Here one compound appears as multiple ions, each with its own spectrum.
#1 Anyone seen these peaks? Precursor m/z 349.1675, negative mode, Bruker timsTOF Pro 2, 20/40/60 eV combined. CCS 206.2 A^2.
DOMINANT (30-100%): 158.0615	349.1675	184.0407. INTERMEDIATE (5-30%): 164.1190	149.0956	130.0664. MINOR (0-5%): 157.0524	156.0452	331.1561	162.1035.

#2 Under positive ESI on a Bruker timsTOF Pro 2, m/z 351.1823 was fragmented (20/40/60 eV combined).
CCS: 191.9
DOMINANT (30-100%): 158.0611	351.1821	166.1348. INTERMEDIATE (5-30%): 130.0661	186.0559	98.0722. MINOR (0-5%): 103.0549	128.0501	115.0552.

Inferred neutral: 350.1748 from 349.1675 as [M-H]-, 350.1750 from 351.1823 as [M+H]+
1. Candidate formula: C20H22N4O2
2. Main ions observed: from the [M-H]- precursor, 184.0407 C11H6NO2-; 164.1190 C9H14N3-; 158.0615 C10H8NO-; 156.0452 C10H6NO-; 130.0664 C9H8N-
3. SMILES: Cn1nc(C2CCCC2)cc1NC(=O)Cc1cc2ccccc2[nH]c1=O
